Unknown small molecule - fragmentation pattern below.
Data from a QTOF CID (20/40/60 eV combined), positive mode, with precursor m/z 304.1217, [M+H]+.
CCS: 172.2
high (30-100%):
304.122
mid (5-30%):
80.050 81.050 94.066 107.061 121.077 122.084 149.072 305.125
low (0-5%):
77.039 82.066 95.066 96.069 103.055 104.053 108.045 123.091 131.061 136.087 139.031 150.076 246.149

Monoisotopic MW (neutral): 303.1138. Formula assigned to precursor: C16H19ClN3O+. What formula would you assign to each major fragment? 149.072 C8H9N2O+; 121.077 C7H9N2+; 107.061 C6H7N2+. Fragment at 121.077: C7H9N2+. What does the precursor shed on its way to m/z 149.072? C8H10ClN. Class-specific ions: 77.039 = phenyl. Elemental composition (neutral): C16H18ClN3O. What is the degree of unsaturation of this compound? 9. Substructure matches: amide, benzene ring, imidazole, aryl chloride. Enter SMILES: Cn1cncc1C1CC1C(=O)NCCc1cccc(Cl)c1. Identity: rac-(1R,2R)-N-[2-(3-chlorophenyl)ethyl]-2-(1-methyl-1H-imidazol-5-yl)cyclopropane-1-carboxamide.
